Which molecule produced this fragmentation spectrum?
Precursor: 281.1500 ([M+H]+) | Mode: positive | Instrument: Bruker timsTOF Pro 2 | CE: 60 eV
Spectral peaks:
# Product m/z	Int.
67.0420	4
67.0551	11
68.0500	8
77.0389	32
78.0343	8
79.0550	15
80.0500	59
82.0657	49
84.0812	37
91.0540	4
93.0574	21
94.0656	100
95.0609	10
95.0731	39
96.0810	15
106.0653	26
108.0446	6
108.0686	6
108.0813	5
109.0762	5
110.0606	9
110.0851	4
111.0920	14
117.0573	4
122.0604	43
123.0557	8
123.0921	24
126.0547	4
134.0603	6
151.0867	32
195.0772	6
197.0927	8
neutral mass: 280.1423
formula: C14H20N2O4
rdbe: 6
groups: carboxylic acid, amide, piperidine
smiles: CCCCC(=O)N1CCC(c2cc(C(=O)O)on2)CC1
